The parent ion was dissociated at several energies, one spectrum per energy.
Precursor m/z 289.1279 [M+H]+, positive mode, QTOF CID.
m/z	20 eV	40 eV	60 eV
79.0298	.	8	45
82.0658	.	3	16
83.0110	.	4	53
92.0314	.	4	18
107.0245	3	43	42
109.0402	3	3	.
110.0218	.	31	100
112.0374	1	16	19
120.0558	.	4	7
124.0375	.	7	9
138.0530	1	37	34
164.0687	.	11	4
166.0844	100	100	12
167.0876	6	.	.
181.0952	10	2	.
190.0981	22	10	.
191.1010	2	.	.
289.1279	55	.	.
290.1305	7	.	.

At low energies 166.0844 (C7H11F3N+) dominates the spectrum; 110.0218 (C3H3F3N+) does so at high energies.
1. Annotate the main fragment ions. 190.0981 C10H12N3O+; 166.0844 C7H11F3N+; 164.0687 C7H9F3N+; 138.0530 C5H7F3N+; 112.0374 C3H5F3N+; 110.0218 C3H3F3N+; 107.0245 C5H3N2O+; 92.0314 C3H4F2N+
2. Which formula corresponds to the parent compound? C12H15F3N4O
3. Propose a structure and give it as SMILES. O=C(NC1CCCN(CC(F)(F)F)C1)c1cncnc1
4. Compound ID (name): N-[1-(2,2,2-trifluoroethyl)piperidin-3-yl]pyrimidine-5-carboxamide
